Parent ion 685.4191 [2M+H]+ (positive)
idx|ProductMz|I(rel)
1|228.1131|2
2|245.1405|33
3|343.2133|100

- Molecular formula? C19H26N4O2
- Canonical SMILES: c1(C(C)C)ccccc1-n1nc(C(=O)NC2(C)CCCOC2)nc1C
- Proper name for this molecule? 5-methyl-N-(3-methyloxan-3-yl)-1-[2-(propan-2-yl)phenyl]-1H-1,2,4-triazole-3-carboxamide
- Instrument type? Bruker timsTOF Pro 2
- CE: 40 eV
- CCS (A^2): 265.2
